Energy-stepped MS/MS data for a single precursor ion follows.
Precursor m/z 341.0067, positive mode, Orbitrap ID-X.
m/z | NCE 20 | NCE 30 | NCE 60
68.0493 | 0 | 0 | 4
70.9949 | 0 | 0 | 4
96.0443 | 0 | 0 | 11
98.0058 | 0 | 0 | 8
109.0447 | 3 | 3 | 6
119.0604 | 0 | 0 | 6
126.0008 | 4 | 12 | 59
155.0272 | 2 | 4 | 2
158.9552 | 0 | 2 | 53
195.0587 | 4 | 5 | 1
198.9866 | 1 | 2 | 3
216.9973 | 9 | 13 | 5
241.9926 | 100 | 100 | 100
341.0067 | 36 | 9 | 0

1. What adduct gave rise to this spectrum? [M+H]+
2. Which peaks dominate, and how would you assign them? 241.9926 C8H9BrN3O+, 158.9552 C4H4BrN2+, 126.0008 C5H4NOS+, 96.0443 C5H6NO+
3. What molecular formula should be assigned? C12H13BrN4OS
4. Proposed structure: Cc1ncsc1C(=O)N1CC(Cn2cc(Br)cn2)C1
